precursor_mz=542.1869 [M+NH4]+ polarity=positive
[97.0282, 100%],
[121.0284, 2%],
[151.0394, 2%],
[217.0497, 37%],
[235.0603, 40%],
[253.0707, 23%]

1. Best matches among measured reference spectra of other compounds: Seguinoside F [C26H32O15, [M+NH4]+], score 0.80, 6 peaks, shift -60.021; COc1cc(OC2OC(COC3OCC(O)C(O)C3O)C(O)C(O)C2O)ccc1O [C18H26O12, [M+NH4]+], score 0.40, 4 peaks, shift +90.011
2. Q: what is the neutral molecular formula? C24H28O13
3. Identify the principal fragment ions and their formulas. 253.0707 C12H13O6+, 235.0603 C12H11O5+, 217.0497 C12H9O4+, 97.0282 C5H5O2+
4. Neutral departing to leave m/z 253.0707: C12H19NO7
5. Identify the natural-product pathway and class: Terpenoids > Meroterpenoids
6. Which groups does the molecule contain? ester; phenol; alcohol; glycoside; benzene ring
7. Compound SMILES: O=C(OCC1(O)COC(OC2C(Oc3ccc(O)cc3)OC(CO)C(O)C2O)C1O)c1ccc(O)cc1
8. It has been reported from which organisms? Myrsine seguinii
9. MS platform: Orbitrap ID-X
10. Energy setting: NCE 20
